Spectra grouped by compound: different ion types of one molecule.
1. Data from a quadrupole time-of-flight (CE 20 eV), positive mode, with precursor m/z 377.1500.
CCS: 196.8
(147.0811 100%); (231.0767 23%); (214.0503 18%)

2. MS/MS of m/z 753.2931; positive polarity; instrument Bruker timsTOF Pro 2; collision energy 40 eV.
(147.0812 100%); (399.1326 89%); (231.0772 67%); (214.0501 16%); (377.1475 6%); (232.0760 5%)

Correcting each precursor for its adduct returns 376.1427 from 377.1500 as [M+H]+; 376.1429 from 753.2931 as [2M+H]+.
Q: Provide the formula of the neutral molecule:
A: C22H20N2O4
Q: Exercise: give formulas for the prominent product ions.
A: from the [M+H]+ precursor, 231.0767 C12H11N2O3+, 214.0503 C12H8NO3+, 147.0811 C10H11O+
Q: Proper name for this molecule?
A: N-(3-{[(4S)-8-methyl-3,4-dihydro-2H-1-benzopyran-4-yl]carbamoyl}phenyl)furan-2-carboxamide
Q: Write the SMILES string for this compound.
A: Cc1cccc2c1OCCC2NC(=O)c1cccc(NC(=O)c2ccco2)c1
